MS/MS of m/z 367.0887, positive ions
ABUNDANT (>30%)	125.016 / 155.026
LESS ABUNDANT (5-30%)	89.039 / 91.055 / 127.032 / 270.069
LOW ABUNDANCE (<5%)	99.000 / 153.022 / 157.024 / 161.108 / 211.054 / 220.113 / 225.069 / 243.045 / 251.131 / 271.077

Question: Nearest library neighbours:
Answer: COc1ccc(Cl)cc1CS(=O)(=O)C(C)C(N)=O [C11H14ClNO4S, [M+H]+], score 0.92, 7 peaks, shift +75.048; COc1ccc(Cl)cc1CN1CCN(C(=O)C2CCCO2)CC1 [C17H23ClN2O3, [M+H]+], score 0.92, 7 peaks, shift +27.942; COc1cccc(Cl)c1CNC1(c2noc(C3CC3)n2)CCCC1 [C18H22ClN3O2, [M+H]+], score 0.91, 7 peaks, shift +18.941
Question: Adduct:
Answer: [M+H]+
Question: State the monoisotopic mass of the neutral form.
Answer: 366.0805
Question: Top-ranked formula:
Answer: C17H19ClN2O3S
Question: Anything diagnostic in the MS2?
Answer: 125.016 = chlorobenzyl; 91.055 = benzyl/tropylium
Question: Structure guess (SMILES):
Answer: COc1ccc(Cl)cc1CN1CCCc2ccc(S(N)(=O)=O)cc21
Question: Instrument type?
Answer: Bruker timsTOF Pro 2
Question: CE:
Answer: 40 eV
Question: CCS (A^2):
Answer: 182.9
